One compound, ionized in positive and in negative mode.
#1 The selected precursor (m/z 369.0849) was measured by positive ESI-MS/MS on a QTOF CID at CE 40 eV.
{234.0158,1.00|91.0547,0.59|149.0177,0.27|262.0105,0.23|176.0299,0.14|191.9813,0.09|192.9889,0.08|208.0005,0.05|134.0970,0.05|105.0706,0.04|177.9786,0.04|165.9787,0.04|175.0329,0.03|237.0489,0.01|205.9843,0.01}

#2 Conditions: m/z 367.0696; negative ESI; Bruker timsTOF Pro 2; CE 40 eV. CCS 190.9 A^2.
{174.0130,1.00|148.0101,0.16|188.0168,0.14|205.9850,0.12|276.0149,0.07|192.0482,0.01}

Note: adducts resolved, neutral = 368.0776 from 369.0849 as [M+H]+, 368.0769 from 367.0696 as [M-H]-.
1. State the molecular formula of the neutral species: C18H16N4OS2
2. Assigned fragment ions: from the [M+H]+ precursor, 262.0105 C11H8N3OS2+; 234.0158 C10H8N3S2+; 208.0005 C8H6N3S2+; 134.0970 C9H12N+; 91.0547 C7H7+
3. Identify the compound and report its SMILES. CC(Sc1nnc2sc3ccccc3n12)C(=O)NCc1ccccc1
4. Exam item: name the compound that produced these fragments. N-benzyl-2-{7-thia-2,4,5-triazatricyclo[6.4.0.0,2,6]dodeca-1(12),3,5,8,10-pentaen-3-ylsulfanyl}propanamide
